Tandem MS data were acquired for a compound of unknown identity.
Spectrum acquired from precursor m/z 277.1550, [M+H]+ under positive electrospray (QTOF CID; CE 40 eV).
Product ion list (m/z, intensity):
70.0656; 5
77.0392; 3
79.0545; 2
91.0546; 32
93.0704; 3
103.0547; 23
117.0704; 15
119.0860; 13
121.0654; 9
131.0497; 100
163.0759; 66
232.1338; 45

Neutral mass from [M+H]+: 277.1550 - 1.0073 = 276.1477 Da.
Of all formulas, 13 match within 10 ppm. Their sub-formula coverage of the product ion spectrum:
C15H20N2O3 +1.2 ppm, 100%
C9H21N6O2P +4.9 ppm, 35%
C8H17FN8O2 +6.8 ppm, 79%
C13H17FN6 -7.8 ppm, 30%
Top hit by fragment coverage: C15H20N2O3 [+1.2 ppm, RDBE 7]
Formulas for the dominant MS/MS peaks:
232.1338 C14H18NO2+, loss of formamide (or NH3 + CO) (CH3NO)
163.0759 C10H11O2+, loss of C5H10N2O
131.0497 C9H7O+, loss of C6H14N2O2
119.0860 C9H11+, loss of C6H10N2O3
117.0704 C9H9+, loss of C6H12N2O3
103.0547 C8H7+, loss of C7H14N2O3
91.0546 C7H7+, loss of C8H14N2O3; benzyl/tropylium
Likely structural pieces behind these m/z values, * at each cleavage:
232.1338 *C1CCCN1CCc1ccc(C(=O)OC)cc1
163.0759 *CCc1ccc(C(=O)OC)cc1
131.0497 *CCc1ccc(C(*)=O)cc1
103.0547 *CCc1ccc(*)cc1
Structure: COC(=O)c1ccc(CCN2CCCC2C(N)=O)cc1 (C15H20N2O3).
